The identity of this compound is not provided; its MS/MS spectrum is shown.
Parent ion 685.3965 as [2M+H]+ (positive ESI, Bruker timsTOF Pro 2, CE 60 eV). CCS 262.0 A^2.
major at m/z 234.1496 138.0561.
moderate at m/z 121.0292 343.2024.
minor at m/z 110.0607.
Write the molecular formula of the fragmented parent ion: C40H53N4O6+. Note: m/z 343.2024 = C20H27N2O3+. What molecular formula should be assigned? C20H26N2O3. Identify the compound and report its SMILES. Cc1noc(C)c1COc1ccc(C(=O)NC2CCCCCC2)cc1.
